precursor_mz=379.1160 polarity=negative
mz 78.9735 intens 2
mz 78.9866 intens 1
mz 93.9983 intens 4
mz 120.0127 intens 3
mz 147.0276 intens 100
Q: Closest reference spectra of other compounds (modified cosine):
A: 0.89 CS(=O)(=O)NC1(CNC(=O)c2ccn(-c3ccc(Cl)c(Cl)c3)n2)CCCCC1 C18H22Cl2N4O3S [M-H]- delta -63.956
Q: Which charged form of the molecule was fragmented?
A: [M-H]-
Q: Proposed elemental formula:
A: C18H24N2O3S2
Q: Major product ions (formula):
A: 147.0276 C9H7S-; 93.9983 CH4NO2S-
Q: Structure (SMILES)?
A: C1CCC(CCNS(C)(=O)=O)N(C(=O)c2cc3cc(C)ccc3s2)C1
Q: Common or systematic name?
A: N-{2-[1-(5-methyl-1-benzothiophene-2-carbonyl)piperidin-2-yl]ethyl}methanesulfonamide
Q: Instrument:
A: Bruker timsTOF Pro 2
Q: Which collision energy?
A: 60 eV
Q: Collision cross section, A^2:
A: 190.5
